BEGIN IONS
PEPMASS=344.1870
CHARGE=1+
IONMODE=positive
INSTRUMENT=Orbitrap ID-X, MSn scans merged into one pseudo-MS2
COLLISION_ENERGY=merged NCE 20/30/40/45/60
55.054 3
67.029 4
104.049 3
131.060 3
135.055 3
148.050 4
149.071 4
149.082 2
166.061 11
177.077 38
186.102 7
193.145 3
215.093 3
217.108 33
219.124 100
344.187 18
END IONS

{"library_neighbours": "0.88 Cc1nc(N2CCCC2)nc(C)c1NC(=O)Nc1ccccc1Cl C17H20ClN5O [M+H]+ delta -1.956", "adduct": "[M+H]+", "formula": "C18H22FN5O", "fragments": "219.124 C11H15N4O+, 217.108 C11H13N4O+, 177.077 C8H9N4O+, 149.071 C8H9N2O+, 148.050 C7H6N3O+", "smiles": "Cc1ccc(NC(=O)Nc2c(C)nc(N3CCCC3)nc2C)cc1F"}
